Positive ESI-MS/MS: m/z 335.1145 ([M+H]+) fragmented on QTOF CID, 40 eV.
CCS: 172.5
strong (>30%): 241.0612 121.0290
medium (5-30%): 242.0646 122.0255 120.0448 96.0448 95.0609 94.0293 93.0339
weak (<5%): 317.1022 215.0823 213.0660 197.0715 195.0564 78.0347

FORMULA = C18H14N4O3
SMILES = O=C(Nc1cccnc1)c1ccc(NC(=O)c2cc[nH]c(=O)c2)cc1
